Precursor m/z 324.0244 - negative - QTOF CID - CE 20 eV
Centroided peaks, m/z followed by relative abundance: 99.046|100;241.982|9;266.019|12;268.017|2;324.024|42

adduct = [M-H]-
formula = C14H16BrNO3
rdbe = 7
groups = ester, amide, benzene ring, aryl bromide
smiles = Cc1cc(NC(=O)COC(=O)C2CC2C)ccc1Br
